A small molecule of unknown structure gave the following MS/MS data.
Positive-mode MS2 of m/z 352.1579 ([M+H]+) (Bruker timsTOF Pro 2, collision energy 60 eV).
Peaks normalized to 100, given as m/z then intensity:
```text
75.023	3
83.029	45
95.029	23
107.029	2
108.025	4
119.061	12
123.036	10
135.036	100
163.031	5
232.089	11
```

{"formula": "C19H18FN5O", "smiles": "CCCc1nc(C(=O)N2CCc3cnccc32)nn1-c1ccccc1F"}
